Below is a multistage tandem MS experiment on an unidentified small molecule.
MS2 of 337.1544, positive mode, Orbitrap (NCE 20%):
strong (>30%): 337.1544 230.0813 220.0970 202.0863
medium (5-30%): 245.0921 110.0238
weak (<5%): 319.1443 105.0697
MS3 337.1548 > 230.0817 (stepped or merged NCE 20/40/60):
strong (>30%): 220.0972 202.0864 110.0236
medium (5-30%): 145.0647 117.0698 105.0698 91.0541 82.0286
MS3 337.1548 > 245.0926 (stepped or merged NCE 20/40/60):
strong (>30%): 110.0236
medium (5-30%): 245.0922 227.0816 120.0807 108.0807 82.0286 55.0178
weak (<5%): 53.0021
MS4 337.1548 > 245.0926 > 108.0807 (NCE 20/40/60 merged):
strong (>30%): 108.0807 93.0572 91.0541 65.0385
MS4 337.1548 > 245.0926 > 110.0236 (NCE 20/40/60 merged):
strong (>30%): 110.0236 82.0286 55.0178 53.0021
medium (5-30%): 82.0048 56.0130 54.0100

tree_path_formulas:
C20H21N2O3+ -(C7H9N)-> C13H12NO3+
C20H21N2O3+ -(C7H8)-> C13H13N2O3+ -(C6H3NO3)-> C7H10N+
C20H21N2O3+ -(C7H8)-> C13H13N2O3+ -(C8H9NO)-> C5H4NO2+
Adduct	[M+H]+
Formula	C20H20N2O3
Smiles	Cc1cccc(NC(=O)CN2C(=O)C3C4C=CC(C5CC45)C3C2=O)c1
